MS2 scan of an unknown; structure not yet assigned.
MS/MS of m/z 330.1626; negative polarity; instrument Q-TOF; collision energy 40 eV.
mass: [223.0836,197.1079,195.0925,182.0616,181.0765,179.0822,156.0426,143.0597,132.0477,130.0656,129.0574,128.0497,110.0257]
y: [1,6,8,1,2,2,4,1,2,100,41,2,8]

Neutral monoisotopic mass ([M-H]-): 330.1626 + 1.0073 = 331.1699 Da
Mass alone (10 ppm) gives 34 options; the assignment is C18H22FN3O2, error +0.8 ppm, RDBE 9.
Product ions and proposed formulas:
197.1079 C13H13N2-, loss of C5H8FNO2
195.0925 C13H11N2-, loss of C5H10FNO2
130.0656 C9H8N-, loss of C9H13FN2O2
129.0574 C9H7N-, loss of C9H14FN2O2
110.0257 C5H4NO2-, loss of C13H17FN2
Formula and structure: C18H22FN3O2; O=C(C1CC(F)CN1Cc1cccc2cc[nH]c12)N1CCOCC1
